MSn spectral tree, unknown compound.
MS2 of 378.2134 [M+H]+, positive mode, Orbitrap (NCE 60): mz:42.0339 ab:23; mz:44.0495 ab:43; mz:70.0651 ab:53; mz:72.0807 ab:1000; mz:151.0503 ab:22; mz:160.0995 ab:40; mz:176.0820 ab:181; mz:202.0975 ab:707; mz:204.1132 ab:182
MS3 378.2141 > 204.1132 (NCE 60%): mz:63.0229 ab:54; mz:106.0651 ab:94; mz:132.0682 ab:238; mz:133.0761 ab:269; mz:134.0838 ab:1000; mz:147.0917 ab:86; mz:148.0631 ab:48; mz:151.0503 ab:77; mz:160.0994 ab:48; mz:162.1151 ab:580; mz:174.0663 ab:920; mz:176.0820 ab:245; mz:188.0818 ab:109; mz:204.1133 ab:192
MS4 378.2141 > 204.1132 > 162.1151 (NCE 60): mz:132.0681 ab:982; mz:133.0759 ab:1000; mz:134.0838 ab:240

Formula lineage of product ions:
C18H28N5O4+ -(C7H14N2O3)-> C11H14N3O+ -(CNO)-> C10H14N2+
Question: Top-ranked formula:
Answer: C18H27N5O4
Question: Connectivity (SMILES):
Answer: C1CN(C)CCN1c1cc(CNC(=O)N2CCOC(C(=O)OC)C2)ccn1
